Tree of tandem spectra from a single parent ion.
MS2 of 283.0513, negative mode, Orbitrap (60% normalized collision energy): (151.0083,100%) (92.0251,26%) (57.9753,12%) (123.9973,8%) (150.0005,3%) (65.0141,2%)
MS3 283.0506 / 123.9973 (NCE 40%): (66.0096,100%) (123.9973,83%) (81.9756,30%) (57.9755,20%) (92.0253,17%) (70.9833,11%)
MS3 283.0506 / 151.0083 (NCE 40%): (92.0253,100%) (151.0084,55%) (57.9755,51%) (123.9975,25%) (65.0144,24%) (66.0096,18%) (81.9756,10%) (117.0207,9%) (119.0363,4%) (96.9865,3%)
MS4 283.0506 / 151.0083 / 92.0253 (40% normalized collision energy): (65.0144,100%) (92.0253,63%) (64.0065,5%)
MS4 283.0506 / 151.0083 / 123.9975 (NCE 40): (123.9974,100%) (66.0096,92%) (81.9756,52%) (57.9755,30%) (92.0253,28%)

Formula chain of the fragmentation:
C10H11N4O4S-, minus C5H8O4 gives C5H3N4S-, minus CHNS gives C4H2N3-
C10H11N4O4S-, minus C5H8O4 gives C5H3N4S-, minus CHN gives C4H2N3S-
Question: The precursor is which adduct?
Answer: [M-H]-
Question: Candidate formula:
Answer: C10H12N4O4S
Question: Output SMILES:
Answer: OCC1OC(n2cnc3c(=S)nc[nH]c32)C(O)C1O
